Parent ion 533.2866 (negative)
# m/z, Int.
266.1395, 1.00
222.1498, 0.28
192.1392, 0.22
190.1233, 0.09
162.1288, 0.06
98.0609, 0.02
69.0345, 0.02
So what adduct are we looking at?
[2M-H]-
If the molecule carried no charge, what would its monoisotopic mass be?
267.1471
MolecularFormula:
C14H21NO4
MS2 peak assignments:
266.1395 C14H20NO4-; 222.1498 C13H20NO2-; 192.1392 C12H18NO-
Q: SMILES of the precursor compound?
C1OCC1(CC)C(=O)N1CCC2(CC1)CC2C(=O)O
Instrument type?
Bruker timsTOF Pro 2
Collision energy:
60 eV
Collision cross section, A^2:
228.4
